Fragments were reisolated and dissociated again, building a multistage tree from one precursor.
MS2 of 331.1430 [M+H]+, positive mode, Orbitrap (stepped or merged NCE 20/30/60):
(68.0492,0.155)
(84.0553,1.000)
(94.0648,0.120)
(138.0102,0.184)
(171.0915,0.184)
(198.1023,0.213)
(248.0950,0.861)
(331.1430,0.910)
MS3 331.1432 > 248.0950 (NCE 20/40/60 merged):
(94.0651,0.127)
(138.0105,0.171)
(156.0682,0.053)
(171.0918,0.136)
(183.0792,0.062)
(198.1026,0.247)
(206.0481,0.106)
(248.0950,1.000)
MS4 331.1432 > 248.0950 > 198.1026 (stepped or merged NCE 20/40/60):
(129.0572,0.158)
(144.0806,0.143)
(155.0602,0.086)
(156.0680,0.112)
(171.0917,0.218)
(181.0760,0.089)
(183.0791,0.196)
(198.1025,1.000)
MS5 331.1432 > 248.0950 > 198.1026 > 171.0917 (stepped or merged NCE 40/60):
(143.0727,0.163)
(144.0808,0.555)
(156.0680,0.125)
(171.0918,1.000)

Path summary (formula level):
C16H20ClN6+ -(C3H5N3)-> C13H15ClN3+ -(CH3Cl)-> C12H12N3+ -(CHN)-> C11H11N2+
Formula: C16H19ClN6
Smiles: CC(C)c1c(NCc2cnnn2C)cnn1-c1ccccc1Cl
